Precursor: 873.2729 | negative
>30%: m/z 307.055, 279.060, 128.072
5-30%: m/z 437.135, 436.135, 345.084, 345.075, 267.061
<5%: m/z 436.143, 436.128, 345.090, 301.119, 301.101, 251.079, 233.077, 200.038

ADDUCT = [2M-H]-
FORMULA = C23H23N3O4S
FRAGMENTS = 279.060 C16H11N2OS-; 128.072 C6H10NO2-
SMILES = O=C(O)C1CCN(C(=O)CSc2nc3ccccc3c(=O)n2Cc2ccccc2)CC1
NAME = 1-{2-[(3-benzyl-4-oxo-3,4-dihydroquinazolin-2-yl)sulfanyl]acetyl}piperidine-4-carboxylic acid
INSTRUMENT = Bruker timsTOF Pro 2
COLLISION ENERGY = 60 eV
CCS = 282.7
